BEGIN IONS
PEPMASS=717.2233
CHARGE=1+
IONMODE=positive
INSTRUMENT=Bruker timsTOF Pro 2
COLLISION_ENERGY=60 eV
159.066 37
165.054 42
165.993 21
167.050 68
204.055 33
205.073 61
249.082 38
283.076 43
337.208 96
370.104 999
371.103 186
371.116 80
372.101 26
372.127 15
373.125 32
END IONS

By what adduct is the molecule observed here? [2M+Na]+. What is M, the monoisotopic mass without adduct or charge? 347.1169. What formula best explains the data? C18H18FNO5. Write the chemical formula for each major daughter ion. 283.076 C17H12FO3+; 167.050 C9H8FO2+; 165.054 C9H9O3+. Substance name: methyl 5-fluoro-2-({4-[(2-hydroxyethyl)carbamoyl]phenoxy}methyl)benzoate. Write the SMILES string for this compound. COC(=O)c1cc(F)ccc1COc1ccc(C(=O)NCCO)cc1.
